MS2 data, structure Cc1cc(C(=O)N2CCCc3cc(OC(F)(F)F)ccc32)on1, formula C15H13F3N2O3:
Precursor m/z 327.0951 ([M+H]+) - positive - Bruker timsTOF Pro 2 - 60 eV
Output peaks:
major [>30%] | 82.0291 [C4H4NO+] 116.0500 [C8H6N+]
moderate [5-30%] | 103.0546 [C8H7+] 130.0656 [C9H8N+] 131.0726 [C9H9N+] 133.0479 148.0760 [C9H10NO+] 150.0359 202.0474 [C9H7F3NO+] 216.0266 [C9H5F3NO2+] 216.0638 [C10H9F3NO+]
